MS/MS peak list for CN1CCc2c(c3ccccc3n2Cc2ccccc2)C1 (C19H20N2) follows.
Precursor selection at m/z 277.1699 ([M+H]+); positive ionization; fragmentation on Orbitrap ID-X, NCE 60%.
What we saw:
44.049=13 (C2H6N+)
91.054=100 (C7H7+)
